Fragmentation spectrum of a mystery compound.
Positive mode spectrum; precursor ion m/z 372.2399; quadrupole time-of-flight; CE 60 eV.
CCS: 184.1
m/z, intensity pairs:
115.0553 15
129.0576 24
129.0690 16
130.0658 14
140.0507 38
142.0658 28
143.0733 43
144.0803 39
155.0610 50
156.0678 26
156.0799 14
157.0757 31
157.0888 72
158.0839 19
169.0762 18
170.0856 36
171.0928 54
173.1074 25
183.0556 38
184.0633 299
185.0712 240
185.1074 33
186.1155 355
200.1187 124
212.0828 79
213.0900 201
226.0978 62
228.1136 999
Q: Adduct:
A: [M+H]+
Q: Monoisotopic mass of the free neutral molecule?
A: 371.2321
Q: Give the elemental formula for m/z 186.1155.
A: C12H14N2+
Q: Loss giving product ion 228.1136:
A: C7H16N2O
Q: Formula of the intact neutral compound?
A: C20H29N5O2
Q: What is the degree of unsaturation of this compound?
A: 9
Q: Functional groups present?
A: tertiary amine, aniline nitrogen, urea, benzene ring, pyridine, morpholine
Q: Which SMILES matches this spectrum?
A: CN(C)CC1CN(C(=O)NCc2cc(N(C)C)nc3ccccc23)CCO1
